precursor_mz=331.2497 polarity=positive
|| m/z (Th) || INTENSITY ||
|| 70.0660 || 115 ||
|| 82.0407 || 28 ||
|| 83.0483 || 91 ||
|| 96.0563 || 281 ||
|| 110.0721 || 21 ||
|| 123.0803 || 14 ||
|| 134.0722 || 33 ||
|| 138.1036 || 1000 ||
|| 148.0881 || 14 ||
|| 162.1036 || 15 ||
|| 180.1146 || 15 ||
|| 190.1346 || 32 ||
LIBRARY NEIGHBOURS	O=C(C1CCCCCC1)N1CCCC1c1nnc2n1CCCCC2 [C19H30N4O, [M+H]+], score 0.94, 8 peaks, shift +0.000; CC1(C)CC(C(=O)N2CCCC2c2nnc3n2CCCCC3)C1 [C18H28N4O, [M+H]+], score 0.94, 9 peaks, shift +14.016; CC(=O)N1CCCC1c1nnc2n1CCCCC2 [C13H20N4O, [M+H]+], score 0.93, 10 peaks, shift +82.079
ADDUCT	[M+H]+
FORMULA	C19H30N4O
DIAGNOSTIC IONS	70.0660 = pyrrolinium (proline/pyrrolidine immonium)
GROUPS	amide; pyrrolidine
SMILES	C1CCCc2nnc(C3CCCN3C(=O)CC(C)(C)C3CC3)n2C1
INSTRUMENT	Bruker timsTOF Pro 2
COLLISION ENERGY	60 eV
CCS	183.0
